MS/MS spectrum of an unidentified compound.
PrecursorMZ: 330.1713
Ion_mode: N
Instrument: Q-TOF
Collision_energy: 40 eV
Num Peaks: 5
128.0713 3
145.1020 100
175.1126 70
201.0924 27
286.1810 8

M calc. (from [M-H]-): 330.1713 + 1.0073 = 331.1786 Da
Within 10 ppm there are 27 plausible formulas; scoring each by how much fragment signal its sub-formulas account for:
C19H25NO4 +0.7 ppm, 100%
C12H25N7O2S -1.4 ppm, 100%
C9H23F2N7O4 +1.9 ppm, 100%
C16H26FNO5 -2.8 ppm, 100%
C15H21N7O2 +8.8 ppm, 96%
Parsimony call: C19H25NO4 (+0.7 ppm, RDBE 8) beats C12H25N7O2S, which covers the fragments equally but needs more heteroatom kinds.
How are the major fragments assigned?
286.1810 C18H24NO2-, loss of carbon dioxide (CO2)
201.0924 C13H13O2-, loss of C6H11NO2
175.1126 C12H15O-, loss of C7H9NO3
145.1020 C11H13-, loss of C8H11NO4
Fragment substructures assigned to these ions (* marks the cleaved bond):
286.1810 *CC1CCCN1C(=O)C1(c2ccccc2C)CCOCC1
201.0924 *C(=O)C1(c2ccccc2C)CCOCC1
175.1126 *C1(c2ccccc2C)CCOCC1
We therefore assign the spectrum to Cc1ccccc1C1(C(=O)N2CCCC2CC(=O)O)CCOCC1, a compound of formula C19H25NO4.
